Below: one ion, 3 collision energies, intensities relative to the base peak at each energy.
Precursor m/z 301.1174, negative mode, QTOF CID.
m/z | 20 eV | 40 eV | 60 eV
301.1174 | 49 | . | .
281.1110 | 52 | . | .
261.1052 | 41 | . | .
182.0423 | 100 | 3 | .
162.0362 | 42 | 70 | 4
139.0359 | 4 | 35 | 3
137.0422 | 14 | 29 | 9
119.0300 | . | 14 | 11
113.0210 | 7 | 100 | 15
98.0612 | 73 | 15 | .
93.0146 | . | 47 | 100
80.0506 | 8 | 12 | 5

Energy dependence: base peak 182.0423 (C9H6F2NO-) at low CE -> 93.0146 (C6H2F-) at high CE.
Which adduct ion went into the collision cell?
[M-H]-
MS2 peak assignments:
281.1110 C14H15F2N2O2-; 261.1052 C14H14FN2O2-; 182.0423 C9H6F2NO-; 162.0362 C9H5FNO-; 139.0359 C8H5F2-; 119.0300 C8H4F-; 113.0210 C6H3F2-; 98.0612 C5H8NO-
Which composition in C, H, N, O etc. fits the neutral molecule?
C14H17F3N2O2
Elucidated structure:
CC(NC(=O)N1CC(F)CC1CO)c1ccc(F)cc1F
